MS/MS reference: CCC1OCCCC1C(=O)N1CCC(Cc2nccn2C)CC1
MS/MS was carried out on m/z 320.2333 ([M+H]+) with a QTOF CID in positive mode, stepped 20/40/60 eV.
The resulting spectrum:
320.2339 <100>[C18H30N3O2+] 262.1920 <5>[C15H24N3O+] 206.1295 <15>[C11H16N3O+] 180.1501 <40>[C10H18N3+] 163.1235 <33>[C10H15N2+] 113.0965 <4>[C7H13O+] 96.0686 <10>[C5H8N2+] 95.0859 <3>[C7H11+]
95.0607 <5>[C5H7N2+]
